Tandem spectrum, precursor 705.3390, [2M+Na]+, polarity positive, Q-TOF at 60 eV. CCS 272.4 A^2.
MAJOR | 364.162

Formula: C19H23N3O3. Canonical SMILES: CCCOc1ccc2c(c1)OCC(C(=O)NC(C)Cn1cccn1)=C2.
